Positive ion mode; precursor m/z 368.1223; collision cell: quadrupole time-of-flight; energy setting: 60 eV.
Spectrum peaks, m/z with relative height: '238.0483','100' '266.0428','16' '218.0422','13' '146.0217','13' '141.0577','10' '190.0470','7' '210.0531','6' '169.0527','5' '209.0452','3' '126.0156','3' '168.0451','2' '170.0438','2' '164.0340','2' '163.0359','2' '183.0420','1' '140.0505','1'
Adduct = [M+H]+
Candidate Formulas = C10H16F3N9OS (-0.1 ppm), C17H16F3N3O3 (+1.8 ppm), C19H23ClFNOS (-6.2 ppm), C15H16ClF2N7 (+7.2 ppm); 106 CHNOPSFCl formulas within 10 ppm
Formula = C17H16F3N3O3
Smiles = CN(C)C(=O)CNC(=O)c1ccc(Oc2ccc(C(F)(F)F)cn2)cc1
Name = N,N-dimethyl-2-[(4-{[5-(trifluoromethyl)pyridin-2-yl]oxy}phenyl)formamido]acetamide
